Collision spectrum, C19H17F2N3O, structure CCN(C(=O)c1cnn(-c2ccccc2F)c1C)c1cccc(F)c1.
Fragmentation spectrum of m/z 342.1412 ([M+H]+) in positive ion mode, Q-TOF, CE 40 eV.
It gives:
95.029 (81) <C6H4F+> | 110.040 (99) <C6H5FN+> | 112.056 (65) <C6H7FN+> | 136.056 (1000) | 138.036 (530) <C7H5FNO+> | 140.088 (114) | 148.056 (36) | 155.061 (24) | 166.067 (27) <C9H9FNO+> | 175.067 (32) <C10H8FN2+> | 203.062 (541) <C11H8FN2O+> | 207.093 (24) | 342.142 (41) <C19H18F2N3O+>
